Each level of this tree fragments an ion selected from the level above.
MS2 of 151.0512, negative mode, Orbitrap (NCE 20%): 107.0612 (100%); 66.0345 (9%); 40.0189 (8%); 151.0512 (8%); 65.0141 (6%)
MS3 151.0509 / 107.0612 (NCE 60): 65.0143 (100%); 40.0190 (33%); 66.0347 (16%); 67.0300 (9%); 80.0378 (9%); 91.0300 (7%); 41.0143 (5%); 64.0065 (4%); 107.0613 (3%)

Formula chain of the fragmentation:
C7H7N2O2-, minus CO2 gives C6H7N2-
Adduct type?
[M-H]-
What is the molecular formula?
C7H8N2O2
Structure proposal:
O=C(O)c1cc(C2CC2)[nH]n1
Give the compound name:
3-cyclopropyl-1H-pyrazole-5-carboxylic acid
